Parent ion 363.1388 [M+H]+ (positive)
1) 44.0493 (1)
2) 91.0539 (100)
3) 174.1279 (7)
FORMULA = C20H24Cl2N2
SMILES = N(CCc1ccc(Cl)cc1Cl)C1CCN(Cc2ccccc2)CC1
NAME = NAE-IN-M22
INSTRUMENT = Orbitrap ID-X
COLLISION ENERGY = NCE 60
